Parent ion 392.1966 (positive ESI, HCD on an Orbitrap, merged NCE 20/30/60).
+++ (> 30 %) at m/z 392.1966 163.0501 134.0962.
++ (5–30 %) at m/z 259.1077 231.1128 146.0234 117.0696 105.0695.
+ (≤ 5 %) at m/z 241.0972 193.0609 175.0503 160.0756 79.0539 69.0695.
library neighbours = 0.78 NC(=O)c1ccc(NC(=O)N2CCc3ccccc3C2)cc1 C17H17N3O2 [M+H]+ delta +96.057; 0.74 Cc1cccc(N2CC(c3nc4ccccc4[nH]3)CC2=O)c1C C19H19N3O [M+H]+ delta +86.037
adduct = [M+H]+
neutral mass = 391.1896
formula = C23H25N3O3
precursor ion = C23H26N3O3+
fragments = 259.1077 C14H15N2O3+; 231.1128 C13H15N2O2+; 163.0501 C8H7N2O2+; 146.0234 C8H4NO2+; 134.0962 C9H12N+
smiles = O=C(CCCCCn1c(=O)[nH]c2ccccc2c1=O)N1CCc2ccccc2C1
